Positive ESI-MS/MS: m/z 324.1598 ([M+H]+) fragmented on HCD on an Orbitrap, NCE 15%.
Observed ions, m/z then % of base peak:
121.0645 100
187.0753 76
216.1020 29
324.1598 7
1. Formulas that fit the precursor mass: C12H23ClFN5O2 (+0.3 ppm), C20H21NO3 (+1.2 ppm), C15H24F3NOS (-1.7 ppm), C12H25N3O5S (+3.2 ppm); 16 CHNOPSFCl formulas within 5 ppm
2. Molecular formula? C20H21NO3
3. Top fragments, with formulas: 216.1020 C13H14NO2+; 187.0753 C12H11O2+; 121.0645 C8H9O+
4. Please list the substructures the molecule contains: amide, methoxy, benzene ring, furan
5. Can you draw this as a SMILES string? c1(C)c(C)ccc2c(C)c(C(=O)NCc3ccc(OC)cc3)oc12
